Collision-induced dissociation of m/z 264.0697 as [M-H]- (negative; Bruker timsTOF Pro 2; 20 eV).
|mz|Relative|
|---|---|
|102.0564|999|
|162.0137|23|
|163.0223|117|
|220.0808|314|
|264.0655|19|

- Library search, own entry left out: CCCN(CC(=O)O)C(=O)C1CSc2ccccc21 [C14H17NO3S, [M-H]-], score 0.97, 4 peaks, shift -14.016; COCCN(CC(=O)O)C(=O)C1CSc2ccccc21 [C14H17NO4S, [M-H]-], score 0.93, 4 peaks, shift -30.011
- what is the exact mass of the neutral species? 265.0773
- What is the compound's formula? C13H15NO3S
- Which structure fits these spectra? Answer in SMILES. CCN(CC(=O)O)C(=O)C1CSc2ccccc21
